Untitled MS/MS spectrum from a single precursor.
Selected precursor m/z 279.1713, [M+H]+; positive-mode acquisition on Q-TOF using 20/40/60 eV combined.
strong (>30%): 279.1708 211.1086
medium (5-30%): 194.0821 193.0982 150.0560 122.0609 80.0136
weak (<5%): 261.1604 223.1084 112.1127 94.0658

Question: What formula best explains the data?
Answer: C15H22N2O3
Question: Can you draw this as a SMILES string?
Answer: CCC1(C)CN(C(=O)c2onc3c2CCCC3)CCO1
